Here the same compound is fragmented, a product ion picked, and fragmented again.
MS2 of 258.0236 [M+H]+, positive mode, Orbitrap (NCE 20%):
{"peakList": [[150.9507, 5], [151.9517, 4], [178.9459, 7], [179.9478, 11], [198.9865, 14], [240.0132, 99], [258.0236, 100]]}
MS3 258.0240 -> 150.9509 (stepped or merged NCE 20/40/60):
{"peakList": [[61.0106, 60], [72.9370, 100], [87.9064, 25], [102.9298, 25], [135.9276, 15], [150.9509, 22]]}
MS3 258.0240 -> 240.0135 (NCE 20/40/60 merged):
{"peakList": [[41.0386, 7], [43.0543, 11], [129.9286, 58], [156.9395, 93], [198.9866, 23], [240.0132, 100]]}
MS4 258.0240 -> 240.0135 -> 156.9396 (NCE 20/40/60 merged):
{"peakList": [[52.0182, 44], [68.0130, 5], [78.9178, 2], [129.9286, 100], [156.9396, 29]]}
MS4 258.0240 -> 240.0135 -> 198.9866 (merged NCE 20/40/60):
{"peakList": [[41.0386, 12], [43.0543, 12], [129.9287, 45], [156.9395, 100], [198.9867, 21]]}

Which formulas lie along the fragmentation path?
C9H13BrN3O+ -(H2O)-> C9H11BrN3+ -(C5H9N)-> C4H2BrN2+
C9H13BrN3O+ -(H2O)-> C9H11BrN3+ -(C2H3N)-> C7H8BrN2+
State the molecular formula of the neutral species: C9H12BrN3O. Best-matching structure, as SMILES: CNC(=O)c1nc(C(C)C)ncc1Br. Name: 5-bromo-N-methyl-2-propan-2-ylpyrimidine-4-carboxamide.
